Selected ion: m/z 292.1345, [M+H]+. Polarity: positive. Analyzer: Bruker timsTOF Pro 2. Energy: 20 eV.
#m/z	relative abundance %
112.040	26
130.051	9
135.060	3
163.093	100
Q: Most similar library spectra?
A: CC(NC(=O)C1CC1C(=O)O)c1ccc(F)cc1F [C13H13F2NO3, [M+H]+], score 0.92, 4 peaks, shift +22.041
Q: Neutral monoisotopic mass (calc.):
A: 291.1271
Q: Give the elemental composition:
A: C16H18FNO3
Q: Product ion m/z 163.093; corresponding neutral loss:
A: C5H7NO3
Q: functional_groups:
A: carboxylic acid, amide, benzene ring, aryl fluoride
Q: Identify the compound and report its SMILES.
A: CC1CCc2c(F)cccc2C1NC(=O)C1CC1C(=O)O
